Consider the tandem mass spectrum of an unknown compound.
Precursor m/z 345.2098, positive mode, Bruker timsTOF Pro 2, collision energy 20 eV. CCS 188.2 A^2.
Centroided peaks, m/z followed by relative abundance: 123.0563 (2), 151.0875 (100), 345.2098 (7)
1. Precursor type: [M+H]+
2. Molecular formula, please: C19H25FN4O
3. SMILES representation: CCn1nc(C)c(C(=O)N2CCN(Cc3ccccc3F)CC2)c1C
4. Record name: 1-(1-ethyl-3,5-dimethyl-1H-pyrazole-4-carbonyl)-4-[(2-fluorophenyl)methyl]piperazine
